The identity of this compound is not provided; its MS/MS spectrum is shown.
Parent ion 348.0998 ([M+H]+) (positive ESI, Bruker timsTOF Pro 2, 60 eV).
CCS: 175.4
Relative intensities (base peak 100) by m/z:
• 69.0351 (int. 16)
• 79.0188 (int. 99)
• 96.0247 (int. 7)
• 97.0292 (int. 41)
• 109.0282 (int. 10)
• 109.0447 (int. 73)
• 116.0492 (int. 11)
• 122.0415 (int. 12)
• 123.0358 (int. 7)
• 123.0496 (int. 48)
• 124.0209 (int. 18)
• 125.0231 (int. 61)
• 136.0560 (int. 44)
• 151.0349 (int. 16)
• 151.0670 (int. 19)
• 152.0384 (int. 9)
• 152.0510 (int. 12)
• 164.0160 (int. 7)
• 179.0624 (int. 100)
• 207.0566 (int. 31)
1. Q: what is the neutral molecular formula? C16H14FN3O5
2. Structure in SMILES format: O=C(O)c1ccc(CNC(=O)c2cc(N3CCNC3=O)ccc2F)o1
3. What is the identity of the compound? 5-({[2-fluoro-5-(2-oxoimidazolidin-1-yl)phenyl]formamido}methyl)furan-2-carboxylic acid
